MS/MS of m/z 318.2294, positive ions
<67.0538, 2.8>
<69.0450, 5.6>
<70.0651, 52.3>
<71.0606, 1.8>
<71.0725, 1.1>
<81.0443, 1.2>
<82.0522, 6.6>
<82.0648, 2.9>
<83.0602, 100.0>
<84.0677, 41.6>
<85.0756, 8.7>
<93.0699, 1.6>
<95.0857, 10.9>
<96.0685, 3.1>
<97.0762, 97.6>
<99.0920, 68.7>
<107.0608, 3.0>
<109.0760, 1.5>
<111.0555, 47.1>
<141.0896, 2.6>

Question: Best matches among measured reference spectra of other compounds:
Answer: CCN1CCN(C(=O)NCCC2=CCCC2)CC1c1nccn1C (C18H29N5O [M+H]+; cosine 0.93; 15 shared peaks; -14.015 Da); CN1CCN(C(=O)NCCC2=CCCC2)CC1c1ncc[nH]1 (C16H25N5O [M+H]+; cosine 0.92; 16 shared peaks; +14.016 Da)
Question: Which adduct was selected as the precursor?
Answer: [M+H]+
Question: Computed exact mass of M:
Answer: 317.2216
Question: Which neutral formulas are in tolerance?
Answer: C17H27N5O (+1.8 ppm), C16H32ClN3O (-4.0 ppm), C16H31NO5 (+6.0 ppm); 8 CHNOPSFCl formulas within 10 ppm
Question: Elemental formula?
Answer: C17H27N5O
Question: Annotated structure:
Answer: CN1CCN(C(=O)NCCC2=CCCC2)CC1c1nccn1C
Question: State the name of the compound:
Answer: N-[2-(cyclopent-1-en-1-yl)ethyl]-4-methyl-3-(1-methyl-1H-imidazol-2-yl)piperazine-1-carboxamide
Question: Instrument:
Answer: Bruker timsTOF Pro 2
Question: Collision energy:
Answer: 60 eV
Question: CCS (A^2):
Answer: 177.2
